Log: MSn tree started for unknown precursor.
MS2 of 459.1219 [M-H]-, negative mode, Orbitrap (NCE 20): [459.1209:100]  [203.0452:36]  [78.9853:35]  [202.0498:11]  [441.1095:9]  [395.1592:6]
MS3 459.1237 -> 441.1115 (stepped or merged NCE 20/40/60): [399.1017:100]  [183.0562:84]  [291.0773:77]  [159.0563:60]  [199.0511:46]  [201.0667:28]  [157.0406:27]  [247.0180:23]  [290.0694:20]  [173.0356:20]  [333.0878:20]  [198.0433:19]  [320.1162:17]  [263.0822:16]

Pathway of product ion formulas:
C22H23N2O7S- -(H2O)-> C22H21N2O6S-
Molecular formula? C22H24N2O7S
Identify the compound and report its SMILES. c1cc(C(CS(C)(=O)=O)N2C(=O)c3cccc(NC(C)=O)c3C2=O)cc(OCC)c1OC
Give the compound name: Apremilast
